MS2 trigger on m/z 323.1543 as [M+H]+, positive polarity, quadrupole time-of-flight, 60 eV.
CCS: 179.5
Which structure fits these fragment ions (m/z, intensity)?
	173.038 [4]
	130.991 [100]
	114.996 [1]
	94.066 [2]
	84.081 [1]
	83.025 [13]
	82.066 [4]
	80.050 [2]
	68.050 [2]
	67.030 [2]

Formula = C15H22N4O2S
Smiles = CC(C)n1cc(S(=O)(=O)N2CCC(n3cccc3)CC2)cn1
